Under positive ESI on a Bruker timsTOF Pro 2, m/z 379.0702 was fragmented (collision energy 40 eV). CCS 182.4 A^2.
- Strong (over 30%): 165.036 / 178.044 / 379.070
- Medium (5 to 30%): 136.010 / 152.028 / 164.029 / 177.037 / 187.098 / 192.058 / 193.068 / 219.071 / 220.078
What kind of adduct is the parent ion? [M+H]+
Molecule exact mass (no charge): 378.0620
Formula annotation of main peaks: 192.058 C9H10N3S+; 178.044 C8H8N3S+
Propose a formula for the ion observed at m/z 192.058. C9H10N3S+
Interpret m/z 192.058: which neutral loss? C7H6FNO2S
Elemental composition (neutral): C16H15FN4O2S2
DBE: 11
Enter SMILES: O=S(=O)(c1ccc(F)cc1)N1CCN(c2ncnc3ccsc23)CC1
